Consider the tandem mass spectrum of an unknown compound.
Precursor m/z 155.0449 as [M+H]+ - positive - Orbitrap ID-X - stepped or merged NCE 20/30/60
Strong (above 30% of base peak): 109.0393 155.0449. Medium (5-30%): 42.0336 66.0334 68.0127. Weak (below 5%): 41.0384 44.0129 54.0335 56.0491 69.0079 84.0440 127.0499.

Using [M+H]+, the arithmetic 155.0449 - 1.0073 gives 154.0376 Da for M.
Candidates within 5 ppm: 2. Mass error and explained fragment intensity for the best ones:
C4H8F2N2S 0.0 ppm, 10%
C6H6N2O3 -1.4 ppm, 100%
Result: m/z 109.0393 explained (C5H5N2O+, C6H6N2O3); not explained (C4H8F2N2S).
Best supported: C6H6N2O3, mass error -1.4 ppm, RDBE 5.
Breaking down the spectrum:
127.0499 C5H7N2O2+, loss of carbon monoxide (CO)
109.0393 C5H5N2O+, loss of formic acid (or H2O + CO) (CH2O2)
Suggested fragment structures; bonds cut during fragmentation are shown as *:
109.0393 *c1cc(C)[nH]c(=O)n1
The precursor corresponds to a C6H6N2O3 species with structure Cc1cc(C(=O)O)nc(=O)[nH]1.
